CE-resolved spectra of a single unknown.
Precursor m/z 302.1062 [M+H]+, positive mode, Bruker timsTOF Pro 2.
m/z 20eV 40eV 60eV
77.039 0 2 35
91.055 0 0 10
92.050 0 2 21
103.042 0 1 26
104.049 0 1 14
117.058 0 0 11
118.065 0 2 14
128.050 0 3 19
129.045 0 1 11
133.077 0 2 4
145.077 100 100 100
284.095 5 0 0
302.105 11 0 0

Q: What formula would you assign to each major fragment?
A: 145.077 C9H9N2+; 129.045 C8H5N2+; 128.050 C9H6N+; 118.065 C8H8N+; 117.058 C8H7N+; 104.049 C7H6N+; 103.042 C7H5N+; 92.050 C6H6N+
Q: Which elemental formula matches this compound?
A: C16H16ClN3O
Q: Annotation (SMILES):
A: Cn1c(CNc2cc(CO)ccc2Cl)nc2ccccc21
